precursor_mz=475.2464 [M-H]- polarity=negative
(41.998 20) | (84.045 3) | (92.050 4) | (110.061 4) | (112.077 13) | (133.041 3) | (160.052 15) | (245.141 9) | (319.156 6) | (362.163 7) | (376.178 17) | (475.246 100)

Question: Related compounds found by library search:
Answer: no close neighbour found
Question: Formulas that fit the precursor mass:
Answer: C26H32N6O3 (+0.2 ppm), C18H42ClFN6OS2 (+0.6 ppm), C16H41N6O6PS (-1.9 ppm); 85 CHNOPSFCl formulas within 5 ppm
Question: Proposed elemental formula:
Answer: C26H32N6O3
Question: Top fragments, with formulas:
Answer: 376.178 C21H22N5O2-, 362.163 C20H20N5O2-, 319.156 C19H19N4O-, 245.141 C13H17N4O-, 160.052 C8H6N3O-, 112.077 C6H10NO-, 110.061 C6H8NO-, 41.998 CNO-
Question: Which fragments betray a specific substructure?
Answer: 41.998 = cyanate
Question: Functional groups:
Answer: amide; aniline nitrogen; benzene ring; pyridine; piperidine; piperazine
Question: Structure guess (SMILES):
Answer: NC(=O)C1CCCN(c2ccc(C(=O)Nc3ccc(N4CCN(C(=O)C5CC5)CC4)nc3)cc2)C1
Question: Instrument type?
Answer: Orbitrap ID-X, MSn scans merged into one pseudo-MS2
Question: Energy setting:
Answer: NCE 20/40/60 merged
